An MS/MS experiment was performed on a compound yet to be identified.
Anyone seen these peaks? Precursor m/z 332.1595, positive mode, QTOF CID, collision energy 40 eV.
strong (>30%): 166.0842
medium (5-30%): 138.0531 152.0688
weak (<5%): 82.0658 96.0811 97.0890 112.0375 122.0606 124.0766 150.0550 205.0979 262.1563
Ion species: [M+H]+
Which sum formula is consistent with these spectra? C15H20F3N3O2
What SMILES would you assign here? C1(C(F)(F)F)CCC(NC(=O)c2cc(C)nc(OC)c2)CN1C
Which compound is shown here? 2-methoxy-6-methyl-N-[1-methyl-6-(trifluoromethyl)piperidin-3-yl]pyridine-4-carboxamide
